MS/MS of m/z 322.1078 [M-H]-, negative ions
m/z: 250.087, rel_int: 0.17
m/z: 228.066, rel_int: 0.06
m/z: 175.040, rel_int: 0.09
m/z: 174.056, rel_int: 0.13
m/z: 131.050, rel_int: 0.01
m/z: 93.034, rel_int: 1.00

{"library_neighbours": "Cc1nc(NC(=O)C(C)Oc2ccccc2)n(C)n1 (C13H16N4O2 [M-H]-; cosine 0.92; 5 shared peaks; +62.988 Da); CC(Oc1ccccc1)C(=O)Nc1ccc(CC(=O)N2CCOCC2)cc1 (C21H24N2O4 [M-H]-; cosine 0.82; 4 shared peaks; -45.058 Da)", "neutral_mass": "323.1158", "candidate_formulas": "C11H18F5NO4 (-1.6 ppm), C14H26ClNOS2 (+2.0 ppm), C19H17NO4 (-2.1 ppm), C12H23ClN3O3P (-4.6 ppm), C14H20F3NO2S (-5.0 ppm); 27 CHNOPSFCl formulas within 5 ppm", "formula": "C19H17NO4", "fragments": "250.087 C16H12NO2-, 228.066 C13H10NO3-, 174.056 C10H8NO2-, 93.034 C6H5O-", "groups": "amide, benzene ring", "smiles": "Cc1cc(=O)oc2cc(NC(=O)C(C)Oc3ccccc3)ccc12", "name": "N-(4-methyl-2-oxo-2H-chromen-7-yl)-2-phenoxypropanamide", "instrument": "Orbitrap ID-X", "collision_energy": "NCE 60%"}
